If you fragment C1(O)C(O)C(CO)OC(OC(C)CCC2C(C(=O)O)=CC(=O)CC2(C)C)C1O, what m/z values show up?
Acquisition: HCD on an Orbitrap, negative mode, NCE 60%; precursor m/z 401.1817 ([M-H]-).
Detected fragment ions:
55.0186/0.13 C3H3O-;57.0342/0.13 C3H5O-;59.0135/1.00 C2H3O2-;71.0135/0.37 C3H3O2-;73.0291/0.09 C3H5O2-;83.0135/0.09 C4H3O2-;83.0498/0.11 C5H7O-;85.0291/0.19 C4H5O2-;89.0241/0.06 C3H5O3-;101.0240/0.13 C4H5O3-;
123.0811/0.08 C8H11O-;177.1279/0.07 C12H17O-
